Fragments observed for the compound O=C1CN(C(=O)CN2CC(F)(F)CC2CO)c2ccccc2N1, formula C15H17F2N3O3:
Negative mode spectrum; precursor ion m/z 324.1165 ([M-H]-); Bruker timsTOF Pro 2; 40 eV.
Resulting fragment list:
strong (>30%): 117.0461 [C7H5N2-] 145.0409 [C8H5N2O-] 147.0568 [C8H7N2O-]
medium (5-30%): 119.0619 [C7H7N2-] 129.0457 [C8H5N2-] 133.0411 [C7H5N2O-]
weak (<5%): 92.0506 [C6H6N-] 102.0351 [C7H4N-]
CCS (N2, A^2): 166.5
